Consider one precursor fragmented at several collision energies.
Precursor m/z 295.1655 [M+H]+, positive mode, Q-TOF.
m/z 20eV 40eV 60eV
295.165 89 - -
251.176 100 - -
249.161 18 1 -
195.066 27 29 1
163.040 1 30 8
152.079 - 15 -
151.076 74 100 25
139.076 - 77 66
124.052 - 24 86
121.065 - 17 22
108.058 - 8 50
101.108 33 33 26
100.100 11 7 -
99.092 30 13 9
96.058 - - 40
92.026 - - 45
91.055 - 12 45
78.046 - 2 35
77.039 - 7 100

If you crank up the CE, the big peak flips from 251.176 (C14H23N2O2+) to 77.039 (C6H5+).
Neutral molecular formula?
C15H22N2O4
Which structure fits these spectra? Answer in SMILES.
COc1cc(OC)cc(C(C(=O)O)N2CCN(C)CC2)c1
